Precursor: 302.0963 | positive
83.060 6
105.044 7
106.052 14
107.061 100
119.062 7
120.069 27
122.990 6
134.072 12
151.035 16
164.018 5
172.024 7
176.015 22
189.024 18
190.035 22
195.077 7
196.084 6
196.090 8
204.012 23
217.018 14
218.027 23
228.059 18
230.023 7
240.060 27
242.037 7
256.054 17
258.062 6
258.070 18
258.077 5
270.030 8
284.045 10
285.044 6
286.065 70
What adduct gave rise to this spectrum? [M+H]+. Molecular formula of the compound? C15H15N3O2S. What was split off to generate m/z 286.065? CH4. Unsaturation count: 10. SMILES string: COc1cc2nc(C=Cc3nccn3C)sc2cc1OC. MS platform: Bruker timsTOF Pro 2. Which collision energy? 60 eV. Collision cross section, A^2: 177.6.
